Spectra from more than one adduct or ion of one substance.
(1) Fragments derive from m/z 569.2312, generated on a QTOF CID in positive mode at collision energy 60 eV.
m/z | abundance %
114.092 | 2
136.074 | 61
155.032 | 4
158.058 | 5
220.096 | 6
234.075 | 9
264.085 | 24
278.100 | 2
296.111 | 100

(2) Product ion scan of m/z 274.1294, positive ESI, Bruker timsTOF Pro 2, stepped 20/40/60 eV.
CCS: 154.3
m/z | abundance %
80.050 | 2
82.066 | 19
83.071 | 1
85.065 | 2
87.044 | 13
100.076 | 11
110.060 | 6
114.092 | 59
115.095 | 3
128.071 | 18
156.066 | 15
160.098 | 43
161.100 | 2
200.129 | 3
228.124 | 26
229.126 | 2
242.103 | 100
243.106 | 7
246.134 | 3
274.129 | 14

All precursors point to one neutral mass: 273.1210 from 569.2312 as [2M+Na]+; 273.1221 from 274.1294 as [M+H]+.
- Give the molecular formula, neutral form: C12H19NO6
- Fragment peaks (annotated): from the [M+H]+ precursor, 242.103 C11H16NO5+; 228.124 C11H18NO4+; 160.098 C7H14NO3+; 114.092 C6H12NO+; 82.066 C5H8N+
- Please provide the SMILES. COCC1(C(=O)O)CCCN1C(=O)C1COCCO1
